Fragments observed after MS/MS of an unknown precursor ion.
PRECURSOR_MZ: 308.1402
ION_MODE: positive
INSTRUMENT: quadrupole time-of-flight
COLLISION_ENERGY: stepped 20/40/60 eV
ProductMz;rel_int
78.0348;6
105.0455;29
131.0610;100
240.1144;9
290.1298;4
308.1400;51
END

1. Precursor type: [M+H]+
2. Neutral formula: C18H17N3O2
3. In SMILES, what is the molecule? O=C(Nc1cccc(OCc2cn3ccccc3n2)c1)C1CC1
